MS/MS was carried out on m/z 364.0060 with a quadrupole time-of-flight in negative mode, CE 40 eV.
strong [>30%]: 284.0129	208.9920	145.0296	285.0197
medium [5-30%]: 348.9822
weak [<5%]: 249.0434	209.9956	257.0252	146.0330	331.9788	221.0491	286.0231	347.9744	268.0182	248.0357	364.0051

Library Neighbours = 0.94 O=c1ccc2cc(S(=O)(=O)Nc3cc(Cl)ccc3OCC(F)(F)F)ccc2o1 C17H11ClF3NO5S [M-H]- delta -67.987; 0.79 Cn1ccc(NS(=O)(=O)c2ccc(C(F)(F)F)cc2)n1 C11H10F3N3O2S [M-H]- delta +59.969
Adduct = [M-H]-
Candidate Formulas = C16H12ClNO5S (+2.2 ppm), C16H5FN5O3P (+5.1 ppm), C11H12FN3O6S2 (-5.1 ppm), C12H8FN7O2S2 (-8.8 ppm); 140 CHNOPSFCl formulas within 10 ppm
Formula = C16H12ClNO5S
Fragments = 348.9822 C15H8ClNO5S-; 208.9920 C9H5O4S-; 145.0296 C9H5O2-
Smiles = COc1ccc(Cl)cc1NS(=O)(=O)c1ccc2oc(=O)ccc2c1
